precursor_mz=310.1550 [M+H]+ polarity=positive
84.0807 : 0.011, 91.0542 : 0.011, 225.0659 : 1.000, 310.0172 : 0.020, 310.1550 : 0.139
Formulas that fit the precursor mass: C18H19N3O2 (0.0 ppm), C15H23ClF3N (+2.0 ppm), C11H19N9S (-2.2 ppm), C15H20FN3O3 (-3.7 ppm), C13H19F4N3O (+4.2 ppm); 14 CHNOPSFCl formulas within 5 ppm
Give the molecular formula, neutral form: C18H19N3O2
Losses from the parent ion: C5H11N (piperidine) to 225.0659
What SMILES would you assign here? O=C(Nc1cccc(C(=O)N2CCCCC2)c1)c1ccncc1
Best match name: N-[3-(1-piperidinylcarbonyl)phenyl]isonicotinamide
Which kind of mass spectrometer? Orbitrap ID-X
CE: 30% (normalized)
